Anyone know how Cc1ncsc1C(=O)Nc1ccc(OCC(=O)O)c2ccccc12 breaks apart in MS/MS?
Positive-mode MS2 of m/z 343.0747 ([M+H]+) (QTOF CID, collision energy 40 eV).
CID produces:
peaks = [(158.0608, 100), (99.0143, 55), (100.0219, 31), (126.0015, 29), (73.0119, 6), (284.0622, 5), (72.0035, 3), (130.0659, 3), (70.9960, 2), (160.0527, 2)]
CCS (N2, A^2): 174.6
